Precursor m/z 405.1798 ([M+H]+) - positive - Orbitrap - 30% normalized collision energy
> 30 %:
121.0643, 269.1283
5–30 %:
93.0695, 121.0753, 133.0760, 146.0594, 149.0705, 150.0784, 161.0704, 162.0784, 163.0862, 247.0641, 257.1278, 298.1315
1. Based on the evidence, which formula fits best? C24H24N2O4
2. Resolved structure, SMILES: Cc1ccc(OCC(=O)Nc2ccc(NC(=O)COc3ccc(C)cc3)cc2)cc1
